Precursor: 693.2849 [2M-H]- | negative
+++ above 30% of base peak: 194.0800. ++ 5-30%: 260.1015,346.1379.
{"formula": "C15H20F3N3O3", "fragments": "346.1379 C15H19F3N3O3-, 260.1015 C11H13F3N3O-, 194.0800 C8H11F3NO-", "smiles": "CC(C)(C(=O)O)n1ccc(NC(=O)C2CCCC(C(F)(F)F)C2)n1", "instrument": "Bruker timsTOF Pro 2", "collision_energy": "60 eV", "ccs": "247.3"}
